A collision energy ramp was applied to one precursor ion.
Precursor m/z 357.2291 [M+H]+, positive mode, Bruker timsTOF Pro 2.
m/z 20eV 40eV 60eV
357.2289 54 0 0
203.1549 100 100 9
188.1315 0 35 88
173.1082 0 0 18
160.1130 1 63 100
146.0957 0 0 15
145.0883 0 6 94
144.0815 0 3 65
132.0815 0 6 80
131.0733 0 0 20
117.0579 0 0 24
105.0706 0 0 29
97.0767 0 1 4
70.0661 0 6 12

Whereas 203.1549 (C13H19N2+) is the most intense fragment under gentle conditions, 160.1130 (C11H14N+) prevails under harsh ones.
{"fragments": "203.1549 C13H19N2+, 188.1315 C12H16N2+, 173.1082 C11H13N2+, 160.1130 C11H14N+, 146.0957 C10H12N+, 145.0883 C10H11N+, 144.0815 C10H10N+, 132.0815 C9H10N+", "formula": "C20H28N4O2", "smiles": "Cc1cccc(N2CCN(Cc3nnc(C4CCCOC4)o3)CC2)c1C", "name": "1-(2,3-dimethylphenyl)-4-{[5-(oxan-3-yl)-1,3,4-oxadiazol-2-yl]methyl}piperazine"}
